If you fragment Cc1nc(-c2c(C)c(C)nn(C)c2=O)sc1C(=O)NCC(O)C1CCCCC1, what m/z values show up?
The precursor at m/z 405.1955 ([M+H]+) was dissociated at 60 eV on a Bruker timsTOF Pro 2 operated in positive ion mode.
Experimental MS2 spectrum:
(164.083,100), (190.098,5), (193.044,4), (196.055,4), (207.060,4),
(234.070,51), (236.086,8), (262.066,33)
CCS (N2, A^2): 206.4
